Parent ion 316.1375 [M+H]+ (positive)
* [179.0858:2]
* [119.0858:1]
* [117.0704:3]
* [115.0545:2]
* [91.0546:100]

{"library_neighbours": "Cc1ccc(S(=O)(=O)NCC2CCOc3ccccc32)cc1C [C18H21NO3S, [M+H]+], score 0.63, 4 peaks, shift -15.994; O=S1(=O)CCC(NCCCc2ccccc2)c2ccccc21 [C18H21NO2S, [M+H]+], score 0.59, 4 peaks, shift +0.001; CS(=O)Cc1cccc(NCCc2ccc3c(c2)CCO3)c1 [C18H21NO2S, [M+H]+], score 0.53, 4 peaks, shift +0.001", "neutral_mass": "315.1293", "candidate_formulas": "C18H21NO2S (+2.9 ppm), C15H19F2NO4 (+6.4 ppm), C15H17N5O3 (-9.3 ppm); 39 CHNOPSFCl formulas within 10 ppm", "formula": "C18H21NO2S", "fragments": "91.0546 C7H7+", "smiles": "Cc1ccccc1CCNC(=O)CS(=O)Cc1ccccc1", "instrument": "Bruker timsTOF Pro 2", "collision_energy": "60 eV", "ccs": "169.2"}
